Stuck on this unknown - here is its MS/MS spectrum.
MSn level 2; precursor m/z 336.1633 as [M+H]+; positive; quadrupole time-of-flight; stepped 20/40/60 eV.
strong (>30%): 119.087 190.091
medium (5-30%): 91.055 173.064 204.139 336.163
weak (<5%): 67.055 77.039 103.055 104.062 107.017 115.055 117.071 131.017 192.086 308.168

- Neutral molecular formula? C18H25NO3S
- Translate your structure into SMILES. CCc1cccc(CC(=O)N2CCCS(=O)(=O)CC2C2CC2)c1
- What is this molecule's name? 3-cyclopropyl-4-[2-(3-ethylphenyl)acetyl]-1lambda6,4-thiazepane-1,1-dione
